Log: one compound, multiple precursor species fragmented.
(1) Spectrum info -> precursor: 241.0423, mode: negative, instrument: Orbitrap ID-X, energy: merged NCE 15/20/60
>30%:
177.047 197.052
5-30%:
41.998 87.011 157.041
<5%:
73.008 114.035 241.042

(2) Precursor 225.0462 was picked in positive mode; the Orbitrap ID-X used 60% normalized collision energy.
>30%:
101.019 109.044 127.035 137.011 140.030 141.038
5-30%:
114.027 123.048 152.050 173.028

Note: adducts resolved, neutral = 242.0496 from 241.0423 as [M-H]-, 242.0495 from 225.0462 as [M+H-H2O]+.
FORMULA: C10H8F2N2O3
FRAGMENTS: from the [M+H-H2O]+ precursor, 173.028 C7H5F2NO2+, 141.038 C7H5F2N+, 140.030 C7H4F2N+, 123.048 C7H6FN+, 109.044 C7H6F+
SMILES: O=C(O)c1cc(N2CCNC2=O)c(F)cc1F
